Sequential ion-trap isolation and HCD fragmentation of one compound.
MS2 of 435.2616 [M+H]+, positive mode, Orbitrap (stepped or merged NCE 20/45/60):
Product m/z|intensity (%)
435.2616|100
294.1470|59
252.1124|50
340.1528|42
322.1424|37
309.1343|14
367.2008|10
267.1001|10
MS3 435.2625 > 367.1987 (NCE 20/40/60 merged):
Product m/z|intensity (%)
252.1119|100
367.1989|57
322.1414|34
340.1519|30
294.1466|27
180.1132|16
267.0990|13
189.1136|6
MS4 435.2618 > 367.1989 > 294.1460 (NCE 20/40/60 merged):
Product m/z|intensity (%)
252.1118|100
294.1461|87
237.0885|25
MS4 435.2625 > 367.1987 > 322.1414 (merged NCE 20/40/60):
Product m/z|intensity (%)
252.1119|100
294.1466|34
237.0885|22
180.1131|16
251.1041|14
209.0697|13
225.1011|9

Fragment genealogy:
C23H31N8O+ -(C5H8)-> C18H23N8O+ -(C3H7NO)-> C15H16N7+
C23H31N8O+ -(C5H8)-> C18H23N8O+ -(C2H7N)-> C16H16N7O+
Formula	C23H30N8O
Smiles	c1cc(N2CCNCC2)cnc1Nc1ncc2cc(C(=O)N(C)C)n(C3CCCC3)c2n1
Name	Ribociclib
